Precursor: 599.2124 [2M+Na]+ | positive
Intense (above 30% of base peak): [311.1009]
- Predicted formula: C15H16N2O4
- Annotate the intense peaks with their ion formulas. 311.1009 C15H16N2NaO4+
- Instrument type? Bruker timsTOF Pro 2
- CE: 40 eV
- Collision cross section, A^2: 225.7
